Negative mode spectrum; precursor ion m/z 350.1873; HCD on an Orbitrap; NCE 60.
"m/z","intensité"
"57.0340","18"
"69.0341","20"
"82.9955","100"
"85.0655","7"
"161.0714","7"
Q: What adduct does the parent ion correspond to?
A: [M-H]-
Q: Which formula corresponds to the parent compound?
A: C21H25N3O2
Q: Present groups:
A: urea, benzene ring, pyridine, morpholine
Q: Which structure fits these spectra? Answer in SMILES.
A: Cc1ccc(Cc2ccccn2)cc1NC(=O)N1CCOC2(CCC2)C1
